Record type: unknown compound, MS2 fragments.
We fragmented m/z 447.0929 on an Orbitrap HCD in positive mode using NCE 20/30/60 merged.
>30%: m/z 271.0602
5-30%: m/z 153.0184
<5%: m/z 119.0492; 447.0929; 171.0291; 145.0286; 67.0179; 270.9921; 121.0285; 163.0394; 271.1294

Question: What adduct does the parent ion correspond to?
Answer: [M+H]+
Question: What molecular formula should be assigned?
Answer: C21H18O11
Question: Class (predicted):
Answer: Flavonoid glycosides
Question: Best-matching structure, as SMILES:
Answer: O=C(O)C1OC(Oc2cc(O)c3c(=O)cc(-c4ccc(O)cc4)oc3c2)C(O)C(O)C1O
Question: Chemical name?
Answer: apigenin-7-O-glucuronide
Question: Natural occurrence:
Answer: Tanacetum parthenium, Scutellaria baicalensis, Scutellaria albida, among others
